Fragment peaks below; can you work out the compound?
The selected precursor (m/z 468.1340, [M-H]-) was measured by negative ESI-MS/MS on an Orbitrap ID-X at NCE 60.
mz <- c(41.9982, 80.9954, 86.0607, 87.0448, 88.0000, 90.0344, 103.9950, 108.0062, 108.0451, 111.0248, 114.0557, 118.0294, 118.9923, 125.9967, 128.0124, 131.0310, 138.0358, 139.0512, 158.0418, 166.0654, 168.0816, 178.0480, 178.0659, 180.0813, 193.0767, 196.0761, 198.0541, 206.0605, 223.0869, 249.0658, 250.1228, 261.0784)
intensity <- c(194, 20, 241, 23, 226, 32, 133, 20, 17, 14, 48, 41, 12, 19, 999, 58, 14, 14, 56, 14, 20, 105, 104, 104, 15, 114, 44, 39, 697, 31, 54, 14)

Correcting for [M-H]-, the parent compound comes out at 468.1340 + 1.0073 = 469.1413 Da.
Mass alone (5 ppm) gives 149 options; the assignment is C22H20F5N3O3, error -2.6 ppm, RDBE 12.
My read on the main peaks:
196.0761 C13H10NO-, loss of C9H9F5N2O2
178.0480 C7H7F3NO-, loss of C15H12F2N2O2
128.0124 C3H2F4N-, loss of C19H17FN2O3
103.9950 C3F2NO-, loss of C19H19F3N2O2
88.0000 C3F2N-, loss of C19H19F3N2O3
86.0607 C4H8NO-, loss of C18H11F5N2O2
41.9982 CNO-, loss of C21H19F5N2O2; cyanate
Substructure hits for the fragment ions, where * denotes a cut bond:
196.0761 *C(=O)Nc1ccccc1-c1ccccc1*
103.9950 *C(=O)NCC(*)(F)F
Compound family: Dibenzazepines
Note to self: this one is CC(C)(C(=O)NCC(F)(F)C(F)(F)F)C(=O)NC1C(=O)Nc2ccccc2-c2ccccc21, C22H20F5N3O3.
